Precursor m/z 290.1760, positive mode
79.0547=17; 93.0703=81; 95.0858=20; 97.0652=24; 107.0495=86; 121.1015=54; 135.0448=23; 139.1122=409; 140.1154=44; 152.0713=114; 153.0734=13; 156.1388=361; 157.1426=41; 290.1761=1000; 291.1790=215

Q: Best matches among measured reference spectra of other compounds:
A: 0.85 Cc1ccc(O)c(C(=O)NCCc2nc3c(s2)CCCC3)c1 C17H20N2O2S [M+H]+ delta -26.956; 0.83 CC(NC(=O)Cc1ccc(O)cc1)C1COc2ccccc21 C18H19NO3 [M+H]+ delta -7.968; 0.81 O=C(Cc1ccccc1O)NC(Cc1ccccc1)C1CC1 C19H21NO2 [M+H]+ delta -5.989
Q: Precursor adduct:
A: [M+H]+
Q: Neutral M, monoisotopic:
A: 289.1678
Q: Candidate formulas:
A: C10H23N7OS (+0.8 ppm), C17H23NO3 (+3.2 ppm), C15H25F2NS (+4.0 ppm), C12H21F2N5O (-9.3 ppm); 12 CHNOPSFCl formulas within 10 ppm
Q: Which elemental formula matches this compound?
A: C17H23NO3
Q: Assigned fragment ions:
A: 156.1388 C9H18NO+; 152.0713 C8H10NO2+; 139.1122 C9H15O+; 107.0495 C7H7O+; 93.0703 C7H9+
Q: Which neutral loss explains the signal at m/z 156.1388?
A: C8H6O2
Q: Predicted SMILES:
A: c1cccc(CC(=O)NC2C3CCCOC3C2(C)C)c1O
Q: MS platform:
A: Bruker timsTOF Pro 2
Q: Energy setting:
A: 20 eV
Q: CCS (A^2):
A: 167.3
